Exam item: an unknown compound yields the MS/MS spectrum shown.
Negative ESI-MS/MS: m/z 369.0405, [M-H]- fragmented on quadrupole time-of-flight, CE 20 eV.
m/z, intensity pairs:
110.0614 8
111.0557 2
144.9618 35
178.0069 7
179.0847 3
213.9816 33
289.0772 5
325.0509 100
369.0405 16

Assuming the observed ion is [M-H]-, M is 369.0405 + 1.0073 = 370.0478 Da.
182 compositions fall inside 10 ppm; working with C16H16Cl2N2O4 (-2.5 ppm; RDBE 9).
Consistent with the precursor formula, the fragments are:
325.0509 C15H15Cl2N2O2-, loss of carbon dioxide (CO2)
213.9816 C9H6Cl2NO-, loss of C7H9NO3
178.0069 C9H5ClNO-, loss of C7H10ClNO3
144.9618 C6H3Cl2-, loss of C10H12N2O4
110.0614 C6H8NO-, loss of C10H7Cl2NO3
Suggested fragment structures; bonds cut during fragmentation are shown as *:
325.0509 *C1(C(=O)N2CCN(C(=O)c3cc(Cl)cc(Cl)c3)CC2)CC1
144.9618 *c1cc(Cl)cc(Cl)c1
Spectrum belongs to 1-[4-(3,5-dichlorobenzoyl)piperazine-1-carbonyl]cyclopropane-1-carboxylic acid (C16H16Cl2N2O4); structure given as C1CN(C(=O)c2cc(Cl)cc(Cl)c2)CCN1C(=O)C1(C(=O)O)CC1.
